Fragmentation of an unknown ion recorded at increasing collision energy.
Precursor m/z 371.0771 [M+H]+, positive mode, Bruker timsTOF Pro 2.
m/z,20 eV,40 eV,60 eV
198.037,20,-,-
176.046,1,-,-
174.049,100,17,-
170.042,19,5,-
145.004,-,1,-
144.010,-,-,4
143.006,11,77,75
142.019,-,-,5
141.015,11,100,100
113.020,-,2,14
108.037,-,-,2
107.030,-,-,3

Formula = C17H14ClF3N2O2
Smiles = CN(Cc1c(F)cccc1Cl)C(=O)CNC(=O)c1ccc(F)cc1F
